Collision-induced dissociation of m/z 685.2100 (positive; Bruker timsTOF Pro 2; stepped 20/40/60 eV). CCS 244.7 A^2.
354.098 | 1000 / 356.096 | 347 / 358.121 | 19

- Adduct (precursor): [2M+Na]+
- neutral_monoisotopic_mass: 331.1088
- Formula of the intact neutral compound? C17H18ClN3O2
